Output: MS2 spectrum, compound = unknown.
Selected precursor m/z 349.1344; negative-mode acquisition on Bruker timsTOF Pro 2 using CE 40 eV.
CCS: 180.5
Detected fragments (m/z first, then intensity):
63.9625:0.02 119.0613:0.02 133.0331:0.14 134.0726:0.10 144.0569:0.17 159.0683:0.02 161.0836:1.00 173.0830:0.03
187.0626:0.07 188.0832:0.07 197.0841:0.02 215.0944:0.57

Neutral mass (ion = [M-H]-): 349.1344 + 1.0073 = 350.1417 Da.
Mass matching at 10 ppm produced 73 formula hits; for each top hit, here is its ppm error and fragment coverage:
C14H16F2N8O +0.5 ppm, 99%
C16H22N4O3S +1.2 ppm, 100%
C14H27N2O4PS -3.5 ppm, 100%
C17H15FN8 +3.7 ppm, 99%
C15H27ClN2O3S -4.0 ppm, 100%
Tied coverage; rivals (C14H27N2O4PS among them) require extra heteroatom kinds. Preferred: C16H22N4O3S, +1.2 ppm, RDBE 8.
Explained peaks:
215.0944 C11H11N4O-, loss of C5H10O2S
188.0832 C10H10N3O-, loss of C6H11NO2S
187.0626 C9H7N4O-, loss of C7H14O2S
161.0836 C8H9N4-, loss of C8H12O3S
144.0569 C8H6N3-, loss of C8H15NO3S
134.0726 C7H8N3-, loss of C9H13NO3S
133.0331 C5H9O2S-, loss of C11H12N4O
Formula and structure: C16H22N4O3S; Cc1[nH]c2ncnc(NC(=O)CCS(=O)(=O)C3CCCC3)c2c1C
